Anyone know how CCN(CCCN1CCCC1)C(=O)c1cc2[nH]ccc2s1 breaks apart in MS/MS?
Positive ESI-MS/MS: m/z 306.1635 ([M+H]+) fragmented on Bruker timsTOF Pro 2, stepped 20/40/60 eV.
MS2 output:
M/Z, Int. [%]
306.1642, 35
235.0907, 54
157.1704, 3
150.0015, 100
122.0065, 28
112.1129, 3
94.9959, 3
84.0818, 2
78.0347, 3
